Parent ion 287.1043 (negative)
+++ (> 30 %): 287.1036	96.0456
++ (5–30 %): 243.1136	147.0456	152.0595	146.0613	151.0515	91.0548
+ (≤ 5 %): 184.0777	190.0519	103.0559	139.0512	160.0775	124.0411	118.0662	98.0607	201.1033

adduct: [M-H]-
formula: C15H16N2O4
precursor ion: C15H15N2O4-
fragments: 243.1136 C14H15N2O2-; 147.0456 C9H7O2-; 96.0456 C5H6NO-
rdbe: 9
smiles: Cc1nc(C)c(C(=O)NC(Cc2ccccc2)C(=O)O)o1
instrument: Bruker timsTOF Pro 2
collision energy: 20 eV
ccs: 170.5
